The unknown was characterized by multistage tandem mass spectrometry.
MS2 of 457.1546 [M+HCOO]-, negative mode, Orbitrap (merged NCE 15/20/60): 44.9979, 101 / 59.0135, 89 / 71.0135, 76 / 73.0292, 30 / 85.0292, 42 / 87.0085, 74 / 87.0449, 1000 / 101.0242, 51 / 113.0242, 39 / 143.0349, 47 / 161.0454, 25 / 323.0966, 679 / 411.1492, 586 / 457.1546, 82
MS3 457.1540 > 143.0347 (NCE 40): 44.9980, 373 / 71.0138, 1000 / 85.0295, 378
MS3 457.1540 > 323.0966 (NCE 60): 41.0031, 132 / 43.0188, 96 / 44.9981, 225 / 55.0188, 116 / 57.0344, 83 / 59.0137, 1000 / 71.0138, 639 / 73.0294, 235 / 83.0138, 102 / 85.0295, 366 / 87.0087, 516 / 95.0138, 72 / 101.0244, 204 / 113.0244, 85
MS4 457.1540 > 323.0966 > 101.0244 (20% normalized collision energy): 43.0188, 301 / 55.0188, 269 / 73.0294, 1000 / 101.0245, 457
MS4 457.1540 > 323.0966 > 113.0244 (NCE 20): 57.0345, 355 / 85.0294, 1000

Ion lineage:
C17H29O14- -(C11H22O10)-> C6H7O4-
C17H29O14- -(C5H10O4)-> C12H19O10- -(C8H14O7)-> C4H5O3-
C17H29O14- -(C5H10O4)-> C12H19O10- -(C7H14O7)-> C5H5O3-
Formula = C16H28O12
Smiles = C1(O)C(OC2OC(CO)C(O)C(OC(=O)C(C)C)C2O)OC(CO)C(O)C1O
